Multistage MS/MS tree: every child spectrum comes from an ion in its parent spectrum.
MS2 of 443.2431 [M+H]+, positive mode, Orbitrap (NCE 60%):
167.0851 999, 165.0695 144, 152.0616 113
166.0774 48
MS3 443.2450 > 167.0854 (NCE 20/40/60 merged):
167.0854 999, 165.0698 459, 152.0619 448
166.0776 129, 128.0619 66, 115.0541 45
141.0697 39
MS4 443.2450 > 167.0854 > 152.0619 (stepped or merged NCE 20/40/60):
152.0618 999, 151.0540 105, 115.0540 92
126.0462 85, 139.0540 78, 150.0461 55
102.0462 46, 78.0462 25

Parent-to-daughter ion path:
C27H31N4O2+ -(C14H20N4O2)-> C13H11+ -(CH3)-> C12H8+
From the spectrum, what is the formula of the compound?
C27H30N4O2
Compound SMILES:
c1ccc(C(c2ccccc2)N2CCN(C(=O)c3cc(C4CCOCC4)ncn3)CC2)cc1
